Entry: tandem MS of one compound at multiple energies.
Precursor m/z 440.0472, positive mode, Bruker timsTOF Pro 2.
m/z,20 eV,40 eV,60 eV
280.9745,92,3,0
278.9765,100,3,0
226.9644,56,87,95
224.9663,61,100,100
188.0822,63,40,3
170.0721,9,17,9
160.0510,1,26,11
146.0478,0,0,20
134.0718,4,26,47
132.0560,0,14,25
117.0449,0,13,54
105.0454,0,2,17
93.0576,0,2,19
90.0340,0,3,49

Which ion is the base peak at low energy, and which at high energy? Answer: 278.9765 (C11H8BrN2O2+) and 224.9663 (C8H6BrN2O+), respectively.
How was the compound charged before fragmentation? [M+H]+
Major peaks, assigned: 278.9765 C11H8BrN2O2+; 224.9663 C8H6BrN2O+; 188.0822 C10H10N3O+; 170.0721 C10H8N3+; 117.0449 C7H5N2+; 93.0576 C6H7N+; 90.0340 C6H4N+
Formula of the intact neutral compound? C18H14BrN7O2
What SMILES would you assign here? O=C(CCn1cnc2ccc(Br)cc2c1=O)Nc1cccc(-n2cnnn2)c1
Identify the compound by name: 3-(6-bromo-4-oxo-3,4-dihydroquinazolin-3-yl)-N-[3-(1H-1,2,3,4-tetrazol-1-yl)phenyl]propanamide
